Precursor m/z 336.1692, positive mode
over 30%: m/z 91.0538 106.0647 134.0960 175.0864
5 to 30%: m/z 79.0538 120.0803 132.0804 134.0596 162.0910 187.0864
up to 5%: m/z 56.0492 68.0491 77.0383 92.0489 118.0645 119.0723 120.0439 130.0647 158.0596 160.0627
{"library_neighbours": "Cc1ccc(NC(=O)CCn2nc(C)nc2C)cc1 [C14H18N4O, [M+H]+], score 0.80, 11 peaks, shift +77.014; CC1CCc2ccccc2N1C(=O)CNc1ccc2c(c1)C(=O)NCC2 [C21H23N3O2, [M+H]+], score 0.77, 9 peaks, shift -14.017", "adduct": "[M+H]+", "candidate_formulas": "C15H21F4N3O (-0.5 ppm), C20H21N3O2 (-4.3 ppm), C11H23FN7O2P (-4.7 ppm); 18 CHNOPSFCl formulas within 5 ppm", "formula": "C20H21N3O2", "fragments": "175.0864 C10H11N2O+, 134.0960 C9H12N+, 106.0647 C7H8N+", "smiles": "CCc1nc(OCC(=O)N(CC)c2ccccc2)c2ccccc2n1", "name": "N-ethyl-2-[(2-ethylquinazolin-4-yl)oxy]-N-phenylacetamide", "instrument": "Orbitrap ID-X", "collision_energy": "60% (normalized)"}
